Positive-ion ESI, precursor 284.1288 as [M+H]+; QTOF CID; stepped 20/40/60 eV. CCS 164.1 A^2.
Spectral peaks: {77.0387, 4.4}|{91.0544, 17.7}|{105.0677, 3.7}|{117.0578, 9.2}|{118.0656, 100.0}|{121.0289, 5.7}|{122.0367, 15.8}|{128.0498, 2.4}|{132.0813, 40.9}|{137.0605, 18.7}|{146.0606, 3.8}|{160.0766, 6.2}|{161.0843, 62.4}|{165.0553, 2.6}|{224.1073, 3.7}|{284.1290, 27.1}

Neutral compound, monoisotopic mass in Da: 283.1208. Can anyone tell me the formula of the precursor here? C17H18NO3+. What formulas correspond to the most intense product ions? 161.0843 C10H11NO+, 132.0813 C9H10N+, 118.0656 C8H8N+. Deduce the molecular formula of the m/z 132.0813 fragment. C9H10N+. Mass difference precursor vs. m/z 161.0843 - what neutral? C7H7O2. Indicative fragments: 91.0544 = benzyl/tropylium; 77.0387 = phenyl. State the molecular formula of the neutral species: C17H17NO3. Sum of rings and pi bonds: 10. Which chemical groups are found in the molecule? amide; methoxy; benzene ring. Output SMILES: COc1ccccc1OCC(=O)N1CCc2ccccc21.
